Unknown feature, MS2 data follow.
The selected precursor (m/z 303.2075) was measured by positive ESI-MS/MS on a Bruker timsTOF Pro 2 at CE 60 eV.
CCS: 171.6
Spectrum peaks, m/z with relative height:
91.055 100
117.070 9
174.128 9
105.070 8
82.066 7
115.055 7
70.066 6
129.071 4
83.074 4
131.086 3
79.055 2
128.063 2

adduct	[M+H]+
formula	C18H26N2O2
smiles	O=C(CCN1CCCC1Cc1ccccc1)N1CCOCC1
